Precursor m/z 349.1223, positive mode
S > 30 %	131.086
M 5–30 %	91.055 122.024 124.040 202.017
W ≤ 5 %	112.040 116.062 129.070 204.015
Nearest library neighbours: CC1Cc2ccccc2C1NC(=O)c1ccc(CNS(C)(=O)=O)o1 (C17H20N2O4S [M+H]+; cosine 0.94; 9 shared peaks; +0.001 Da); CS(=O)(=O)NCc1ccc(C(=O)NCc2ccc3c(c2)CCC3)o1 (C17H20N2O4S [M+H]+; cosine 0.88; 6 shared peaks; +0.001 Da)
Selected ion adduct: [M+H]+
Which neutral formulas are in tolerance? C17H17F5O2 (+0.4 ppm), C17H20N2O4S (+1.9 ppm), C22H17FO3 (-3.3 ppm), C10H14F6N6O (+4.9 ppm); 91 CHNOPSFCl formulas within 10 ppm
What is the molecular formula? C17H20N2O4S
Precursor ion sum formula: C17H21N2O4S+
Product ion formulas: 202.017 C7H8NO4S+, 131.086 C10H11+, 122.024 C6H4NO2+
Unsaturation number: 9
Identify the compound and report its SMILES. CS(=O)(=O)NCc1ccc(C(=O)NC2CCCc3ccccc32)o1
Which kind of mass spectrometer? Bruker timsTOF Pro 2
Energy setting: 40 eV
CCS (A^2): 177.4
